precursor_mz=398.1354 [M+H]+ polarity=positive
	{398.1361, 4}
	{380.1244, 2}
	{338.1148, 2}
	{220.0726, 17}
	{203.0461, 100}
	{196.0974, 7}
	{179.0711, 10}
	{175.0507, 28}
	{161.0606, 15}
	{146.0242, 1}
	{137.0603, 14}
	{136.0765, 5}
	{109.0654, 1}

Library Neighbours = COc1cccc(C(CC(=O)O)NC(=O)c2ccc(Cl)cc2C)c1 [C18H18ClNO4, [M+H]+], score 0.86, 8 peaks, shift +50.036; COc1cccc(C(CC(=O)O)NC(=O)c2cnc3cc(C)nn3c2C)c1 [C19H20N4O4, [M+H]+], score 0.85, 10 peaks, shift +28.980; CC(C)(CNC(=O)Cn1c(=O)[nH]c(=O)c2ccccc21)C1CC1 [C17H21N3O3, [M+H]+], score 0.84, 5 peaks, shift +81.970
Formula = C20H19N3O6
Precursor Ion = C20H20N3O6+
Fragments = 220.0726 C10H10N3O3+, 203.0461 C10H7N2O3+, 175.0507 C9H7N2O2+
Groups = carboxylic acid, amide, methoxy, benzene ring, pyrimidine
Smiles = c1ccc2c(=O)n(CC(=O)NC(CC(=O)O)c3cccc(OC)c3)c(=O)[nH]c2c1
Name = 3-[2-(2,4-dioxo-1,2,3,4-tetrahydroquinazolin-3-yl)acetamido]-3-(3-methoxyphenyl)propanoic acid
Instrument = Bruker timsTOF Pro 2
Collision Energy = 20 eV
Ccs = 193.1
